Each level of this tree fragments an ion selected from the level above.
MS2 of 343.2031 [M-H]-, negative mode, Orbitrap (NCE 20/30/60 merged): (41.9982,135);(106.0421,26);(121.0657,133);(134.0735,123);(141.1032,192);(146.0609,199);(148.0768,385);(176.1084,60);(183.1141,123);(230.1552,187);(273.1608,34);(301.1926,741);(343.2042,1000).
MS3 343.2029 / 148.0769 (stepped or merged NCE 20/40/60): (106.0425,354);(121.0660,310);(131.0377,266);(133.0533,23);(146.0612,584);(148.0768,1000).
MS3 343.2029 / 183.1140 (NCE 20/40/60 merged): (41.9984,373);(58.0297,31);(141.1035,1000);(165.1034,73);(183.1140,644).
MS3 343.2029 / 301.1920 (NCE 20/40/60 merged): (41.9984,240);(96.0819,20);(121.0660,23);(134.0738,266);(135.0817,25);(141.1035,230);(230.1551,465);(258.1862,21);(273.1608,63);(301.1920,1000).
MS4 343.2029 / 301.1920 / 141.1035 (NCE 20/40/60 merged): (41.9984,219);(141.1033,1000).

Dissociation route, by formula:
C20H27N2O3-, minus C11H17NO2 gives C9H10NO-
C20H27N2O3-, minus C11H12O gives C9H15N2O2-
C20H27N2O3-, minus C2H2O gives C18H25N2O2-, minus C11H12O gives C7H13N2O-
{"formula": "C20H28N2O3", "smiles": "CCc1cccc2c1OCCC2NC(=O)C1(NC(C)=O)CCCCC1"}
